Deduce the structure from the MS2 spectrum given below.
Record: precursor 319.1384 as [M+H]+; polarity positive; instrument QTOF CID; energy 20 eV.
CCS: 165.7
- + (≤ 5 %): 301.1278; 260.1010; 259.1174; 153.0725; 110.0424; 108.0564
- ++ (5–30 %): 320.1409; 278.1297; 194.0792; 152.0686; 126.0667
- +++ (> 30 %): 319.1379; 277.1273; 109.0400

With [M+H]+ as the ion type, we get M = 319.1384 - 1.0073 = 318.1311.
Mass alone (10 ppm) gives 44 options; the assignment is C13H17F3N4O2, error +2.4 ppm, RDBE 6.
Taking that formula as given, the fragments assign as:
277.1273 C11H16F3N4O+, loss of ketene (C2H2O)
260.1010 C11H13F3N3O+, loss of C2H5NO
259.1174 C11H14F3N4+, loss of C2H4O2
194.0792 C8H11F3NO+, loss of C5H7N3O
152.0686 C6H9F3N+, loss of C7H9N3O2
126.0667 C5H8N3O+, loss of C8H10F3NO
109.0400 C5H5N2O+, loss of C8H13F3N2O
Candidate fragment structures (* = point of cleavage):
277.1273 *N1CC(NC(=O)c2cn(C)cn2)CCC1C(F)(F)F
260.1010 *CC(CCC(*)C(F)(F)F)NC(=O)c1cn(C)cn1
194.0792 *C1CCC(C(F)(F)F)N(C(C)=O)C1
152.0686 *C1CCC(C(F)(F)F)N(*)C1
Candidate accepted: CC(=O)N1CC(NC(=O)c2cn(C)cn2)CCC1C(F)(F)F, C13H17F3N4O2.
